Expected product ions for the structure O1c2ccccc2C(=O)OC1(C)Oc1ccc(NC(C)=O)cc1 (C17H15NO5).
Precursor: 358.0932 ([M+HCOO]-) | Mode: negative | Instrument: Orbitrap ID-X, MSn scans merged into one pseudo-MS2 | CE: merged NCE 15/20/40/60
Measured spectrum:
 m/z (Th) Intensity
===================
  44.9978      1.00
 107.0376      0.64
 134.0247      0.95
 149.0480      0.55
 192.0663      0.76
 227.0583      0.27
 270.0763      0.66
 312.0871      0.49
